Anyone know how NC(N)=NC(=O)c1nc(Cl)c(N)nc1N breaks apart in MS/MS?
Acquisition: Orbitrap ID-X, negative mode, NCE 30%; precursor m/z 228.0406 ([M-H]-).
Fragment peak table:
[
m/z:143.0124; h:1.000
m/z:186.0182; h:0.702
m/z:108.0198; h:0.480
m/z:65.0139; h:0.173
m/z:168.9916; h:0.163
m/z:41.9980; h:0.149
m/z:150.0414; h:0.084
m/z:107.0358; h:0.068
]
